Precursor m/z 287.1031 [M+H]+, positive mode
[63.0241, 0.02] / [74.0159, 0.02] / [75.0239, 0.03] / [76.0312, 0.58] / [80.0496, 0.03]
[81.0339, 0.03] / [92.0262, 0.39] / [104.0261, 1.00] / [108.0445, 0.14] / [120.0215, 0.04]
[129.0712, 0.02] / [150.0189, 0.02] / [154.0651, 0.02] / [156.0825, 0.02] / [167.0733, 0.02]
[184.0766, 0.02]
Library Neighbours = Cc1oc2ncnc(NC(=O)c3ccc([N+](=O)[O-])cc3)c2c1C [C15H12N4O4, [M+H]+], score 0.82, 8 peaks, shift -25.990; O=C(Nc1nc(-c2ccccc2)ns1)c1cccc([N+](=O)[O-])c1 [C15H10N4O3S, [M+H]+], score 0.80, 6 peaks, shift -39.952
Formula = C15H14N2O4
Fragments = 104.0261 C7H4O+, 92.0262 C6H4O+, 76.0312 C6H4+
Name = N-(4-ethoxyphenyl)-4-nitrobenzamide
Smiles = c1cc(C(=O)Nc2ccc(OCC)cc2)ccc1[N+](=O)[O-]
Instrument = Bruker timsTOF Pro 2
Collision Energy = 60 eV
Ccs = 171.2
